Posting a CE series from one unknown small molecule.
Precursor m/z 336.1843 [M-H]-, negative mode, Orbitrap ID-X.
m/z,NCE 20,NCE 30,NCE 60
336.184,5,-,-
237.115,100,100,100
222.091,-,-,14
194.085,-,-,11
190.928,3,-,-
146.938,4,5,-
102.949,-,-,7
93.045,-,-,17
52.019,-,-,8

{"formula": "C19H23N5O", "name": "N-BUTYL-2-{5,7-DIMETHYL-2-PHENYL-[1,2,4]TRIAZOLO[1,5-A]PYRIMIDIN-6-YL}ACETAMIDE", "smiles": "c1cccc(-c2nc3nc(C)c(CC(=O)NCCCC)c(C)n3n2)c1"}
